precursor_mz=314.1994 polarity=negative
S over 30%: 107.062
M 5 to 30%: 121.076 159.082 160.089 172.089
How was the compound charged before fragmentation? [M-H]-. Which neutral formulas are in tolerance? C9H27ClFN9 (+1.5 ppm), C17H25N5O (+2.4 ppm), C16H30ClN3O (-3.4 ppm), C16H29NO5 (+6.7 ppm), C14H29N5OS (-8.3 ppm); 10 CHNOPSFCl formulas within 10 ppm. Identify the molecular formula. C17H25N5O. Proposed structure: c1(C)nc(C2CC(OC)CN2Cc2cnc(CC)nc2)[nH]c1C. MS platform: Bruker timsTOF Pro 2. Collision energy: 60 eV. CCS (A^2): 185.1.
